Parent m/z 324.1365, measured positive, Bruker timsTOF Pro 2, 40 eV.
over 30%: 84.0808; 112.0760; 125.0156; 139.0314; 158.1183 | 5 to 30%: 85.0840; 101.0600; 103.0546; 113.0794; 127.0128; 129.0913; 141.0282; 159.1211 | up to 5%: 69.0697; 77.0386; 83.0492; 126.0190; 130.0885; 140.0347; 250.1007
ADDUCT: [M+H]+
CANDIDATE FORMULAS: C17H22ClNO3 (+1.2 ppm), C14H23ClFNO4 (-2.3 ppm), C15H18F5NO (-5.0 ppm), C10H19ClFN7O2 (+6.0 ppm), C12H22FN3O4S (-7.1 ppm); 43 CHNOPSFCl formulas within 10 ppm
FORMULA: C17H22ClNO3
FRAGMENTS: 158.1183 C8H16NO2+; 112.0760 C6H10NO+; 84.0808 C5H10N+
SMILES: CCOC(=O)C1CCCN(C(=O)CCc2ccc(Cl)cc2)C1
